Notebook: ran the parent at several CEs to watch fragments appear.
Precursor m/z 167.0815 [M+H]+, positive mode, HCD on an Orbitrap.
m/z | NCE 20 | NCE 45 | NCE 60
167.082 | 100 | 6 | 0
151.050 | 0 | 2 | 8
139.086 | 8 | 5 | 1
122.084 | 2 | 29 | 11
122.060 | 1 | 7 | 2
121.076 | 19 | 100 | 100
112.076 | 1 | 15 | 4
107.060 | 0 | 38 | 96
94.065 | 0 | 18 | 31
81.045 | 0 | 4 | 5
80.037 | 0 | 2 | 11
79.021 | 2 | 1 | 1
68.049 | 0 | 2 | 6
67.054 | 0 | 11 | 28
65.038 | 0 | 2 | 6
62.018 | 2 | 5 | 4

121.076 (C7H9N2+) becomes the base peak at high energy, while 167.082 (C8H11N2O2+) holds that role at low energy.
- What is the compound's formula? C8H10N2O2
- SMILES: c1ncc(C(C)(C)C(=O)O)cn1
